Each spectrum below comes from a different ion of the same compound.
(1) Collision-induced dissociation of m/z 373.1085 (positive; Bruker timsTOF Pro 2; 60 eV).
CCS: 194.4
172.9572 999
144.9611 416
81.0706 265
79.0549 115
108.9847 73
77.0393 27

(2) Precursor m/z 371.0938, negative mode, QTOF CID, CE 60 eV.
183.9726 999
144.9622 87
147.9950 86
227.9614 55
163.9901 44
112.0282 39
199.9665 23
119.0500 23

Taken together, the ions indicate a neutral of 372.1012 from 373.1085 as [M+H]+; 372.1011 from 371.0938 as [M-H]-.
{"formula": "C17H22Cl2N2O3", "fragments": "from the [M+H]+ precursor, 172.9572 C7H3Cl2O+; 144.9611 C6H3Cl2+; 108.9847 C6H2Cl+; 81.0706 C6H9+; 79.0549 C6H7+", "smiles": "COC1CCC(N(C)C(=O)CNC(=O)c2ccc(Cl)c(Cl)c2)CC1"}
